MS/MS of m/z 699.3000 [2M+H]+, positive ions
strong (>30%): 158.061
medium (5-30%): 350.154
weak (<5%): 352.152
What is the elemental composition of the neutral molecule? C17H23N3O3S. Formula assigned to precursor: C34H47N6O6S2+. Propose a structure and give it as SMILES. Cn1cc(C(=O)N2CCCCC2CNS(C)(=O)=O)c2ccccc21. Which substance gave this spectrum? N-{[1-(1-methyl-1H-indole-3-carbonyl)piperidin-2-yl]methyl}methanesulfonamide. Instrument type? Bruker timsTOF Pro 2. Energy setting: 40 eV. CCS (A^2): 249.5.
